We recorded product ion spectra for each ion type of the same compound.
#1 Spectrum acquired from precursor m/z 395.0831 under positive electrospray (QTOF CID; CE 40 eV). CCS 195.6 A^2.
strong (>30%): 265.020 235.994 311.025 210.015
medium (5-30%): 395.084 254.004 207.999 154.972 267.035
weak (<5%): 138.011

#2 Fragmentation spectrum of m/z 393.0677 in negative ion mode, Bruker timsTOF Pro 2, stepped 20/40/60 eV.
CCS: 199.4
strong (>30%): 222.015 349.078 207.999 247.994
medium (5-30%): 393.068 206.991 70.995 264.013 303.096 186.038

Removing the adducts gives 394.0758 from 395.0831 as [M+H]+; 394.0750 from 393.0677 as [M-H]-.
What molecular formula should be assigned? C18H19ClN2O4S
Major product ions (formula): from the [M-H]- precursor, 349.078 C17H18ClN2O2S-; 247.994 C12H7ClNOS-; 207.999 C10H7ClNS-; 186.038 C11H8NS-
Best-matching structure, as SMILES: Cc1nc(-c2cccc(Cl)c2)sc1C(=O)N(CC(=O)O)C1CCOCC1
